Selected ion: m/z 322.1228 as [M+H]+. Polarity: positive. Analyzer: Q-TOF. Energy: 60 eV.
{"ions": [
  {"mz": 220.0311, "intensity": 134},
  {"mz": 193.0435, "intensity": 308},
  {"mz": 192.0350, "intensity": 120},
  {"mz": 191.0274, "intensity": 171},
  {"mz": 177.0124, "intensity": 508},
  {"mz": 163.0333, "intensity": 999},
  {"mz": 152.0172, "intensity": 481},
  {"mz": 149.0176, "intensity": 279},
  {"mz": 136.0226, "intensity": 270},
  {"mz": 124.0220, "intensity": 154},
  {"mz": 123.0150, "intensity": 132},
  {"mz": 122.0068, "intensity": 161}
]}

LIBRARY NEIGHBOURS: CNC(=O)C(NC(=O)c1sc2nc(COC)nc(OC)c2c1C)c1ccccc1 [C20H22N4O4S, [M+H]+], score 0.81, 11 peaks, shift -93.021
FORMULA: C15H19N3O3S
GROUPS: amide, methoxy, pyrrolidine, thiophene, pyrimidine
NAME: 1-[4-methoxy-2-(methoxymethyl)-5-methylthieno[2,3-d]pyrimidine-6-carbonyl]pyrrolidine
SMILES: C(OC)c1nc(OC)c2c(C)c(C(=O)N3CCCC3)sc2n1
